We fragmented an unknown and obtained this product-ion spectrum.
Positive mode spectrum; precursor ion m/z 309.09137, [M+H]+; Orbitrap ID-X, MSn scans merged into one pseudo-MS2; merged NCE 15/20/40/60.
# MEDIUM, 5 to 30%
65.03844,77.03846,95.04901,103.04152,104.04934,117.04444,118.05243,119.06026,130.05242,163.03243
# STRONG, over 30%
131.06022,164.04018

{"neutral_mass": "308.0844", "precursor_ion": "C15H13N6S+", "fragments": "164.04018 C8H8N2S+, 163.03243 C8H7N2S+, 131.06022 C8H7N2+, 119.06026 C7H7N2+, 118.05243 C7H6N2+", "diagnostic_ions": "77.03846 = phenyl", "formula": "C15H12N6S", "rdbe": "13", "groups": "benzene ring, imidazole", "smiles": "S(c1nnnn1-c1ccccc1)c1nc2ccccc2n1C"}
